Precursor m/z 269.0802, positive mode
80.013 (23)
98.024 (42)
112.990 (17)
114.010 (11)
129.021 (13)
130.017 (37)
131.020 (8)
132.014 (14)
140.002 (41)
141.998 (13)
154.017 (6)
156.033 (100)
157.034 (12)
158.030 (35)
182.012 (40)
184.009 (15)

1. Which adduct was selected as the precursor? [M+H]+
2. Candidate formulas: C11H13ClN4O2 (+0.8 ppm), C11H12F4O3 (+2.5 ppm), C9H9FN6O3 (+3.4 ppm), C12H8N6O2 (+7.6 ppm); 34 CHNOPSFCl formulas within 10 ppm
3. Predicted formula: C11H13ClN4O2
4. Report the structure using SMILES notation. CC(C)N1C(=O)CC(Nc2ncc(Cl)cn2)C1=O
5. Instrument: Bruker timsTOF Pro 2
6. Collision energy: 40 eV
7. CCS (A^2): 158.1
